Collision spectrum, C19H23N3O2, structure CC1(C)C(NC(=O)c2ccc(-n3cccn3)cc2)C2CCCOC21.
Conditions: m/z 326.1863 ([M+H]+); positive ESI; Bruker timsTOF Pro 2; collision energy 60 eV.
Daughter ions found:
- MAJOR [>30%]: 116.050 [C8H6N+]	117.047	143.061 [C9H7N2+]	171.056 [C10H7N2O+]
- MODERATE [5-30%]: 89.039 [C7H5+]	90.034 [C6H4N+]	115.055	142.053 [C9H6N2+]
